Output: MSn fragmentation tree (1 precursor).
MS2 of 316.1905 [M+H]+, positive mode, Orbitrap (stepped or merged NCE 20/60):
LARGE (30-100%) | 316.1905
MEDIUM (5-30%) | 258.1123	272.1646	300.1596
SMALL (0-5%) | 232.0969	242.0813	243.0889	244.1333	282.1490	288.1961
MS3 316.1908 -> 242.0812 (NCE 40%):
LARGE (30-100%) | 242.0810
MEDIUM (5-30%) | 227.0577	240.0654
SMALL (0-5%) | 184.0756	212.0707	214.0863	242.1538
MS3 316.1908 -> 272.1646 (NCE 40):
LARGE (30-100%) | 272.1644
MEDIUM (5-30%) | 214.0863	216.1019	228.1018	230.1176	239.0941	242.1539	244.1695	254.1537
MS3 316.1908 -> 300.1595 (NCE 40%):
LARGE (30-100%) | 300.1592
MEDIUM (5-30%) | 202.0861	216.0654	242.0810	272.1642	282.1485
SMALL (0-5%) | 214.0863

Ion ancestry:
C19H26NO3+ -(C5H14)-> C14H12NO3+
C19H26NO3+ -(C2H4O)-> C17H22NO2+
C19H26NO3+ -(CH4)-> C18H22NO3+
Based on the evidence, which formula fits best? C19H25NO3. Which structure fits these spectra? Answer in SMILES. COc1cc2c(cc1OC)C1=CC(=O)C(CC(C)C)CN1CC2.
